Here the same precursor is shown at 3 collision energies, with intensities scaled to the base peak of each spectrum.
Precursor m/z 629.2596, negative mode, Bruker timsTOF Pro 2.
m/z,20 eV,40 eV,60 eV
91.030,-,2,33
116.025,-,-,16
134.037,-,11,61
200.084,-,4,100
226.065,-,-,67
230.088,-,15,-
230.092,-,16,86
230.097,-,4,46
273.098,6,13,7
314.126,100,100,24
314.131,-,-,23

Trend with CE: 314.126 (C15H16N5O3-) dominant early, 200.084 (C11H10N3O-) dominant late.
adduct: [2M-H]-
formula: C15H17N5O3
smiles: Cc1noc(C(NC(=O)c2cc(C#N)c[nH]2)C2CCOCC2)n1
